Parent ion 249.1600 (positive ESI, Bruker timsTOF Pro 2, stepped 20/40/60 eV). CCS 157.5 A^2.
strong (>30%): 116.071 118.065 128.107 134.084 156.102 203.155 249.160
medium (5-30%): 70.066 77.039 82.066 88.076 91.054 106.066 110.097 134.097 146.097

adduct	[M+H]+
precursor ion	C14H21N2O2+
fragments	203.155 C13H19N2+; 156.102 C8H14NO2+; 128.107 C7H14NO+
neutral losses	CH2O2 (formic acid (or H2O + CO)) to 203.155
diagnostic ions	70.066 = pyrrolinium (proline/pyrrolidine immonium)
formula	C14H20N2O2
rdbe	6
smiles	CCC(C(=O)O)N1CCC(Nc2ccccc2)C1
